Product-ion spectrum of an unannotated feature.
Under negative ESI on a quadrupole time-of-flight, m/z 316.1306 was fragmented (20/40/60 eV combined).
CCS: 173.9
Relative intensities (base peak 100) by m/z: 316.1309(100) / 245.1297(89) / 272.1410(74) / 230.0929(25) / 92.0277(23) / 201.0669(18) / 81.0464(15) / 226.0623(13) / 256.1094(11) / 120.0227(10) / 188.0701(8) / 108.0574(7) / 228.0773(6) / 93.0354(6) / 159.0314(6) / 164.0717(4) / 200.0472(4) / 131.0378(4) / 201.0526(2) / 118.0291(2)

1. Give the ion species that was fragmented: [M-H]-
2. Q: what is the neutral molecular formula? C16H19N3O4
3. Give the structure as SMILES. CCOc1ccc(C(=O)Nc2cnn(C(C)(C)C(=O)O)c2)cc1
